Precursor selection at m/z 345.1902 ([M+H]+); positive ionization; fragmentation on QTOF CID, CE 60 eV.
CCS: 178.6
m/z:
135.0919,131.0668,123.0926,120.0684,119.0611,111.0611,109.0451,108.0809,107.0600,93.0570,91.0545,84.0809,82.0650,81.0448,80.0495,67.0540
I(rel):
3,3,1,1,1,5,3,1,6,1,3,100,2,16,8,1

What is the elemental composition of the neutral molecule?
C16H23F3N4O
Exercise: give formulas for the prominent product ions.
109.0451 C7H6F+, 107.0600 C6H7N2+, 84.0809 C5H10N+, 81.0448 C4H5N2+, 80.0495 C5H6N+
What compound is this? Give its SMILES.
C1(C(F)(F)F)CCC(NC(=O)N2CCCCC2c2cn[nH]c2)CC1
